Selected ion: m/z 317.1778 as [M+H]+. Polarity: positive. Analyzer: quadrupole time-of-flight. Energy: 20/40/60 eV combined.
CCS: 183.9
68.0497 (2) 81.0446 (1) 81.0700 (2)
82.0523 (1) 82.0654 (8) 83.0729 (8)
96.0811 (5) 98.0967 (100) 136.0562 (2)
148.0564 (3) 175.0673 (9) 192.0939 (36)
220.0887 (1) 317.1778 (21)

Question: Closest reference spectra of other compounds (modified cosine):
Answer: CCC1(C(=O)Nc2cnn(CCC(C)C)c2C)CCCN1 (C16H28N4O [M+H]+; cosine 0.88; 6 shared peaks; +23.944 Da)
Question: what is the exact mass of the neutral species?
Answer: 316.1699
Question: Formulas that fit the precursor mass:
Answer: C19H25ClN2 (-0.3 ppm), C17H21FN4O (+1.8 ppm), C13H27ClF2N2O2 (-7.6 ppm); 25 CHNOPSFCl formulas within 10 ppm
Question: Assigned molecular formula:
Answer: C17H21FN4O
Question: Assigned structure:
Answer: Cc1c(NC(=O)C2NCCC2(C)C)cnn1-c1ccccc1F
